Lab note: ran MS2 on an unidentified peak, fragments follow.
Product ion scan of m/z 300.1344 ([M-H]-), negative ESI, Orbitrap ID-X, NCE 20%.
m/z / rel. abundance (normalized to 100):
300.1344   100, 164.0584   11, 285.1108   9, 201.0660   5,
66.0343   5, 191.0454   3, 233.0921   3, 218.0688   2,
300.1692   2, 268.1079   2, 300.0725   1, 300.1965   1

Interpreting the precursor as [M-H]- gives M = 300.1344 + 1.0073, i.e. 301.1417 Da.
Entry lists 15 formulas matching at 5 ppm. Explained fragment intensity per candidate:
C10H20N7O2P +0.2 ppm, 55%
C9H16FN9O2 +1.9 ppm, 55%
C16H19N3O3 -3.2 ppm, 100%
C8H21ClFN7O2 -4.2 ppm, 82%
The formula C16H19N3O3 best accounts for the observed fragments, at -3.2 ppm and RDBE 9.
Fragments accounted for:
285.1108 C15H15N3O3-, loss of a methyl radical (CH3)
201.0660 C11H9N2O2-, loss of C5H9NO
191.0454 C9H7N2O3-, loss of C7H11N
164.0584 C8H8N2O2-, loss of C8H10NO
66.0343 C4H4N-, loss of C12H14N2O3
Here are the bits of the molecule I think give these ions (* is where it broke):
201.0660 *CCC(=O)Nc1cc(NC(C)=O)ccc1*
66.0343 *n1cccc1
Structure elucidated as c1cccn1CCC(=O)Nc1cc(NC(C)=O)ccc1OC; its formula is C16H19N3O3.
